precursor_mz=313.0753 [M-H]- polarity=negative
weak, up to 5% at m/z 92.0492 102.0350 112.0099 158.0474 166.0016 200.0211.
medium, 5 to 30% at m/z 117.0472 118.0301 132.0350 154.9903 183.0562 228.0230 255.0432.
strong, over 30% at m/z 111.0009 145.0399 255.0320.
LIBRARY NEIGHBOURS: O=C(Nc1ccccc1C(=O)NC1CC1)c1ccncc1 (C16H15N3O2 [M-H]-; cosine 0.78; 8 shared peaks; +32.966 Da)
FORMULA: C17H15ClN2O2
PRECURSOR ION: C17H14ClN2O2-
FRAGMENTS: 255.0320 C14H8ClN2O-, 145.0399 C8H5N2O-, 111.0009 C6H4Cl-
SMILES: O=C(Nc1ccccc1C(=O)NC1CC1)c1ccc(Cl)cc1
INSTRUMENT: Bruker timsTOF Pro 2
COLLISION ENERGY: 60 eV
CCS: 172.4
